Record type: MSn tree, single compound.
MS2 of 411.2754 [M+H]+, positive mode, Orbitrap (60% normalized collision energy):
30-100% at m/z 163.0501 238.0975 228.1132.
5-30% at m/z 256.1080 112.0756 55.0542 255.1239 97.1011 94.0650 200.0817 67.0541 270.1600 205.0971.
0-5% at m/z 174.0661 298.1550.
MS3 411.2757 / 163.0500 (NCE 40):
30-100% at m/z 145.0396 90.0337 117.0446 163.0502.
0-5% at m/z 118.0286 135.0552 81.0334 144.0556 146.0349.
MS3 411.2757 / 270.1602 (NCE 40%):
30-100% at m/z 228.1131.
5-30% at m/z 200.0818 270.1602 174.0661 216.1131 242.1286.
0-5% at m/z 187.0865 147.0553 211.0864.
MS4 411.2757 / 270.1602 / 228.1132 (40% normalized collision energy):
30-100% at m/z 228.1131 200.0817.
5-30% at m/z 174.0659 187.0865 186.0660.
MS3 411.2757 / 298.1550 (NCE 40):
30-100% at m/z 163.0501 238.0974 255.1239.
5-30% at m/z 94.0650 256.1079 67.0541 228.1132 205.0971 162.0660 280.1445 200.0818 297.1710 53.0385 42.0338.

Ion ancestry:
C24H35N4O2+, minus C8H15NO gives C16H20N3O+, minus C3H6 gives C13H14N3O+
C24H35N4O2+, minus C7H15N gives C17H20N3O2+
- Give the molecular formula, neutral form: C24H34N4O2
- Proposed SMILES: CCCOc1nc2ccccc2nc1N1CCCC(C(=O)NC2CCCCC2C)C1
